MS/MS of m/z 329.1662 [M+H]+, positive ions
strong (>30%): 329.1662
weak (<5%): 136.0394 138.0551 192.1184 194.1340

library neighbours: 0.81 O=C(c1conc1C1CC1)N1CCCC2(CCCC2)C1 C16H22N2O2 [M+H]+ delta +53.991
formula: C19H21FN2O2
fragments: 194.1340 C12H17FN+; 136.0394 C7H6NO2+
smiles: Cc1cc(=O)[nH]cc1C(=O)N1CCCC(c2ccc(F)cc2)CC1
instrument: Orbitrap ID-X
collision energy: NCE 20%
